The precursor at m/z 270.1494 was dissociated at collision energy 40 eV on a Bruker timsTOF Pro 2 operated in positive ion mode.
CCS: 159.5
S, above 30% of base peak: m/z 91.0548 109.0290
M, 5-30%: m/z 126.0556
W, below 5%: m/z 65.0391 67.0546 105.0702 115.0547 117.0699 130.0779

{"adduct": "[M+H]+", "formula": "C17H19NO2", "groups": "amide, benzene ring, furan", "smiles": "Cc1ccoc1C(=O)NCC1(c2ccccc2)CCC1"}
